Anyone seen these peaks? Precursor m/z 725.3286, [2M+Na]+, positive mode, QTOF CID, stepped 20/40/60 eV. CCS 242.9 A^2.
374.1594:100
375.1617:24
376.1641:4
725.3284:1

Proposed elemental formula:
C19H21N5O2
Annotated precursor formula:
C38H42N10NaO4+
